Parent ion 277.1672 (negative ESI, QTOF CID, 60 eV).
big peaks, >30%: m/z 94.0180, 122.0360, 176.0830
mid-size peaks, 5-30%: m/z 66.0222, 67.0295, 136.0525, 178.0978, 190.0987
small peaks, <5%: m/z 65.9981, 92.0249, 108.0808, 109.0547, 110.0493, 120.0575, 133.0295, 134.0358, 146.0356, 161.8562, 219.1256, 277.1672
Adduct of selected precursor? [M-H]-
If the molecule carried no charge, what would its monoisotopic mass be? 278.1743
Write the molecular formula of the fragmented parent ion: C14H21N4O2-
Write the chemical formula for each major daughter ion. 190.0987 C10H12N3O-; 178.0978 C9H12N3O-; 176.0830 C9H10N3O-; 136.0525 C6H6N3O-; 122.0360 C5H4N3O-; 94.0180 C4H2N2O-; 67.0295 C3H3N2-; 66.0222 C3H2N2-
Propose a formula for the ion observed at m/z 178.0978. C9H12N3O-
So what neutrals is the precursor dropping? C4H9NO (morpholine) to 190.0987
Identify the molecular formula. C14H22N4O2
Equivalents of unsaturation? 6
Groups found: amide; tertiary amine; piperidine; morpholine; pyrazole
Best-matching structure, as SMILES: O=C(c1cn[nH]c1)N1CCCC(CN2CCOCC2)C1
